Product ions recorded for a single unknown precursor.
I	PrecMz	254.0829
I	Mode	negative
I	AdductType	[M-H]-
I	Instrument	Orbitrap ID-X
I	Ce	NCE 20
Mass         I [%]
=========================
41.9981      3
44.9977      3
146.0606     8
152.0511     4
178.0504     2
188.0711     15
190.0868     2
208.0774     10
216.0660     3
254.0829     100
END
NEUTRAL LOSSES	CH2O2 (formic acid (or H2O + CO)) to 208.0774
DIAGNOSTIC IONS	41.9981 = cyanate
FORMULA	C12H14FNO4
RDBE	6
SMILES	Cc1ccc(F)c(C(=O)NCC(C)(O)C(=O)O)c1
